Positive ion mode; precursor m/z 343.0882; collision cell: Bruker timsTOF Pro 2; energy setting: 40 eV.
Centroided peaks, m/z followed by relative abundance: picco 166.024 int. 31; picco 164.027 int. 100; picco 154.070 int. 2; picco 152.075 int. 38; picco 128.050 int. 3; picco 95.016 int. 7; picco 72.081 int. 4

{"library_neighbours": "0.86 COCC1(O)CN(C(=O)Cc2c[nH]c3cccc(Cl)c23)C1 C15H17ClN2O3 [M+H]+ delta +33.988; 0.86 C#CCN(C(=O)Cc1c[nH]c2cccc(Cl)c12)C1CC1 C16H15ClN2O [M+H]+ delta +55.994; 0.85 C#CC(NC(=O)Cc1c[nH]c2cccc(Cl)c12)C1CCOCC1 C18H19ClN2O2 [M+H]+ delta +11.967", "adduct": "[M+H]+", "candidate_formulas": "C15H19ClN2O3S (+1.3 ppm), C19H16FO3P (-3.5 ppm), C13H15F5N2OS (-4.7 ppm); 105 CHNOPSFCl formulas within 10 ppm", "formula": "C15H19ClN2O3S", "fragments": "164.027 C9H7ClN+; 152.075 C5H14NO2S+; 128.050 C9H6N+; 95.016 C2H7O2S+; 72.081 C4H10N+", "groups": "amide, sulfone, benzene ring, indole, aryl chloride", "smiles": "CC(CS(C)(=O)=O)N(C)C(=O)Cc1c[nH]c2cc(Cl)ccc12"}
